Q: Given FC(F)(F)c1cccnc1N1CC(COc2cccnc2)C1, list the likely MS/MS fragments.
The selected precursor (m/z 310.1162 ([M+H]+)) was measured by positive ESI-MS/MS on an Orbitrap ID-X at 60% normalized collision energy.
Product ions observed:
strong (>30%): 186.053 [C9H7F3N+] 133.052 [C8H7NO+] 128.030 [C6H4F2N+] 96.044 [C5H6NO+]
medium (5-30%): 215.079 [C10H10F3N2+] 195.073 [C10H9F2N2+] 175.067 [C10H8FN2+] 146.060 [C9H8NO+] 146.021 [C6H3F3N+] 131.060 [C8H7N2+] 126.035 68.049 [C4H6N+]
